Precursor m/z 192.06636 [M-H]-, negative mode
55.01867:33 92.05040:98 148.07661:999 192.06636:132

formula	C10H11NO3
fragments	148.07661 C9H10NO-, 92.05040 C6H6N-, 55.01867 C3H3O-
neutral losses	CO2 (carbon dioxide) to 148.07661
smiles	CCC(=O)Nc1cccc(C(=O)O)c1
instrument	Orbitrap ID-X
collision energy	NCE 20%
